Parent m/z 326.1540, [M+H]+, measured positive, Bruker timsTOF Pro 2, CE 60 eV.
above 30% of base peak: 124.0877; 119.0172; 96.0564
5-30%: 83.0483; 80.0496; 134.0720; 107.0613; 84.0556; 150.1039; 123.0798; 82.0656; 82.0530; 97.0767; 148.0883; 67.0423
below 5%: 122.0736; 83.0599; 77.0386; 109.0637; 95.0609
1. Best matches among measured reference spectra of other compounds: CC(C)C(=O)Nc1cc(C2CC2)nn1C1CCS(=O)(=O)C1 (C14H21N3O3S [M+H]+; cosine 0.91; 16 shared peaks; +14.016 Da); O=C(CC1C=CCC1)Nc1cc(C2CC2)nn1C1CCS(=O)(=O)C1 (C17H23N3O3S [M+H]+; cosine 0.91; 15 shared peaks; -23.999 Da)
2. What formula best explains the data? C15H23N3O3S
3. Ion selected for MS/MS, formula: C15H24N3O3S+
4. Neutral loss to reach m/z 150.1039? C7H12O3S
5. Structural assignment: CC(C)CC(=O)Nc1cc(C2CC2)nn1C1CCS(=O)(=O)C1
